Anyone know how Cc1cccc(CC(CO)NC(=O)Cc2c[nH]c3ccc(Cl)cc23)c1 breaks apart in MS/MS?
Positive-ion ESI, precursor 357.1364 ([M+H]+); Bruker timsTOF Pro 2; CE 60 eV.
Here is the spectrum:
| m/z | rel. int. | ion |
|---|---|---|
| 77.0389 | 9 | C6H5+ |
| 79.0544 | 8 | C6H7+ |
| 91.0544 | 16 | C7H7+ |
| 101.0390 | 6 | C8H5+ |
| 103.0547 | 7 | C8H7+ |
| 105.0703 | 80 | C8H9+ |
| 116.0625 | 8 | C9H8+ |
| 128.0500 | 27 | C9H6N+ |
| 129.0570 | 17 | C9H7N+ |
| 131.0861 | 13 | C10H11+ |
| 164.0269 | 100 | C9H7ClN+ |
Ion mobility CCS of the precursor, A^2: 178.7
